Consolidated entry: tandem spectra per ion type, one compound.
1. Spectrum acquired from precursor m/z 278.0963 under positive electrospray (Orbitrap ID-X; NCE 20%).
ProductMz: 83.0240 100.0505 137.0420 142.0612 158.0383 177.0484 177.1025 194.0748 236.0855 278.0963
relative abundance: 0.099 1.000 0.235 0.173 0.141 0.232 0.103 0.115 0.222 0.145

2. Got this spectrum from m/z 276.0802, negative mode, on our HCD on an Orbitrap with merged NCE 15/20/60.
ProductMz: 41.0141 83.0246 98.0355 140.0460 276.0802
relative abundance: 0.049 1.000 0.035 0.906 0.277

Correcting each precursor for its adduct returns 277.0890 from 278.0963 as [M+H]+, 277.0875 from 276.0802 as [M-H]-.
Formula: C13H15N3O2S
Fragments: from the [M-H]- precursor, 140.0460 C5H6N3O2-; 98.0355 C3H4N3O-; 83.0246 C3H3N2O-; 41.0141 CHN2-
Smiles: CC(=O)NC1=NN(C(C)=O)C(C)(c2ccccc2)S1
